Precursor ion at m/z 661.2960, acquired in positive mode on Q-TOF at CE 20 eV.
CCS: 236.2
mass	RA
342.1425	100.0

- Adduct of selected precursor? [2M+Na]+
- Which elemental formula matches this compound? C16H21N3O4
- Which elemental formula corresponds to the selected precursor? C32H42N6NaO8+
- Assigned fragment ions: 342.1425 C16H21N3NaO4+
